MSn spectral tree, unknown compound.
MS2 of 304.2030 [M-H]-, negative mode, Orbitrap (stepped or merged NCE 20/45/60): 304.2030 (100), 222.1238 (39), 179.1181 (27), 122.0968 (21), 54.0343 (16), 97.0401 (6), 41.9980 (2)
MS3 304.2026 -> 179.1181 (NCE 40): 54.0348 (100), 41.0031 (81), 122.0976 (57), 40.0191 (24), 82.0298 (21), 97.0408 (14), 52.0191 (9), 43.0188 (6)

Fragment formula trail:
C17H26N3O2- -(C7H11NO)-> C10H15N2O-
- Give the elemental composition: C17H27N3O2
- Output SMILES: CNc1cc(=O)n(C2CCCCC2)c(=O)n1C1CCCCC1
- Title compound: 1,3-dicyclohexyl-6-(methylamino)-2,4(1H,3H)-pyrimidinedione
